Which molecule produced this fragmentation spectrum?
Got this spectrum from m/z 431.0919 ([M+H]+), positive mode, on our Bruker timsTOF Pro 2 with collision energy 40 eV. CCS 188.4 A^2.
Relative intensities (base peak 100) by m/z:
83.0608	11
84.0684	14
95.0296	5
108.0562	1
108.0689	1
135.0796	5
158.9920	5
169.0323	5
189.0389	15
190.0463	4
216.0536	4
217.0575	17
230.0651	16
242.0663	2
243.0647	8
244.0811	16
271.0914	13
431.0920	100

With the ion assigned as [M+H]+, the free molecule has mass 431.0919 - 1.0073 = 430.0846.
Mass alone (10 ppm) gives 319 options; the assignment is C16H14F4N6O2S, error +2.6 ppm, RDBE 11.
Fragment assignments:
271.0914 C10H10F3N6+, loss of C6H5FO2S
230.0651 C8H7F3N5+, loss of C8H8FNO2S
169.0323 C6H3F2N4+, loss of C10H12F2N2O2S
158.9920 C6H4FO2S+, loss of C10H11F3N6
95.0296 C6H4F+, loss of C10H11F3N6O2S
84.0684 C4H8N2+, loss of C12H7F4N4O2S
83.0608 C4H7N2+, loss of C12H8F4N4O2S
Assign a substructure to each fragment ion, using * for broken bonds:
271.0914 *N1CCN(c2ccc3nnc(C(F)(F)F)n3n2)CC1
158.9920 *S(=O)(=O)c1cccc(F)c1
95.0296 *c1cccc(F)c1
84.0684 *N1CCN(*)CC1
Match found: C16H14F4N6O2S / O=S(=O)(c1cccc(F)c1)N1CCN(c2ccc3nnc(C(F)(F)F)n3n2)CC1
